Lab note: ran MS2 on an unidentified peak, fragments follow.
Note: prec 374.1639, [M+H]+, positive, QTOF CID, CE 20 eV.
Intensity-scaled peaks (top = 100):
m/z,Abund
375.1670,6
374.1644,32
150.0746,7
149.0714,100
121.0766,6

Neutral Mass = 373.1557
Precursor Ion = C20H25ClN3O2+
Fragments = 149.0714 C8H9N2O+, 121.0766 C7H9N2+
Formula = C20H24ClN3O2
Rdbe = 10
Groups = amide; benzene ring; pyrazole; aryl chloride
Smiles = Cn1cc(C(=O)NCC2(c3cccc(Cl)c3)CCOCC2)c(C2CC2)n1
